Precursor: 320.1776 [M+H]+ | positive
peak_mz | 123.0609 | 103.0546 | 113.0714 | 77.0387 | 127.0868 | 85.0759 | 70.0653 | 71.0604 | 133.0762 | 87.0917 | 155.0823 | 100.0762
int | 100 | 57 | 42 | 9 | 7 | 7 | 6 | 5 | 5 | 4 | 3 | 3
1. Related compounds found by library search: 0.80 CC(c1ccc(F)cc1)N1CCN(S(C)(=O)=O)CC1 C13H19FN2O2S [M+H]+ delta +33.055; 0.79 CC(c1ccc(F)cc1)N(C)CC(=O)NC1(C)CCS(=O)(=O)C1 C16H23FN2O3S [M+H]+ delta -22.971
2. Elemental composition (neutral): C17H22FN3O2
3. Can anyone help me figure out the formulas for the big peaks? 123.0609 C8H8F+; 113.0714 C5H9N2O+; 103.0546 C8H7+
4. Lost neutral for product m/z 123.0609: C9H15N3O2
5. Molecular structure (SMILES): CC(c1cccc(F)c1)N1CCN(C(=O)C(=O)NC2CC2)CC1
6. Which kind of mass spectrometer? Bruker timsTOF Pro 2
7. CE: 40 eV
8. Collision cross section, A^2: 179.1
